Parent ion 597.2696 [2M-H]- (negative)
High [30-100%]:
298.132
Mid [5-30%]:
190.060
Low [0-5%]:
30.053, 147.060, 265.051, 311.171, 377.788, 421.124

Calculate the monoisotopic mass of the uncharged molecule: 299.1382. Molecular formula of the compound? C15H17N5O2. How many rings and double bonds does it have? 10. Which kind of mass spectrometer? Bruker timsTOF Pro 2. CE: 20/40/60 eV combined. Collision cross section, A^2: 288.0.
